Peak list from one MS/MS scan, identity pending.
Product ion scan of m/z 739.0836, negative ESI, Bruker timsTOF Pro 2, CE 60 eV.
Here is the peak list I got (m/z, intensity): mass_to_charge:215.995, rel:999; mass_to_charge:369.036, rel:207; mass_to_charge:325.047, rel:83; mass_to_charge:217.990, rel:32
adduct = [2M-H]-
formula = C18H14N2O3S2
smiles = O=C(O)C1C2CN(C(=O)c3ccc(-c4nc5ccccc5s4)s3)CC21
